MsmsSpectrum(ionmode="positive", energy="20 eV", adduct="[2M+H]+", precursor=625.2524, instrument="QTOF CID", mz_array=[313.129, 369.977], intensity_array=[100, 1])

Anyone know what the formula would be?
C16H16N4O3
Molecular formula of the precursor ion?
C32H33N8O6+
Which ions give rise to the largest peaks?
313.129 C16H17N4O3+
